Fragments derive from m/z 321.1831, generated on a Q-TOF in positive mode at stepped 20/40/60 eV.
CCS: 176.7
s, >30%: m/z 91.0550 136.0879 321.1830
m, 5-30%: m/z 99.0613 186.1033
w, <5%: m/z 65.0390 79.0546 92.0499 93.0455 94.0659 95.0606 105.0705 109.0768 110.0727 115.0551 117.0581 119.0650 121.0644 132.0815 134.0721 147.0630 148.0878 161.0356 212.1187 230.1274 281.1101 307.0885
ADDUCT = [M+H]+
NEUTRAL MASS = 320.1749
PRECURSOR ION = C18H21N6+
FRAGMENTS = 212.1187 C13H14N3+, 186.1033 C11H12N3+, 136.0879 C7H10N3+, 93.0455 C5H5N2+, 91.0550 C7H7+
DIAGNOSTIC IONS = 91.0550 = benzyl/tropylium
FORMULA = C18H20N6
RDBE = 12
GROUPS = aniline nitrogen; benzene ring; pyrimidine
SMILES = Cc1ccnc(N2CCn3c(CCc4ccccc4)nnc3C2)n1
